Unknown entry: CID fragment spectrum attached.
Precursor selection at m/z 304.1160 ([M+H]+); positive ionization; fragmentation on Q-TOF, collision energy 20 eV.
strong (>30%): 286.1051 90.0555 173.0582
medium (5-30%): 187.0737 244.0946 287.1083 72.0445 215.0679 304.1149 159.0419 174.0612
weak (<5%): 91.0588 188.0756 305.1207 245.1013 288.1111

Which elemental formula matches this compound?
C14H16F3NO3
Give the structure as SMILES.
C(C(=O)NCCC(=O)O)C(C)c1ccc(C(F)(F)F)cc1
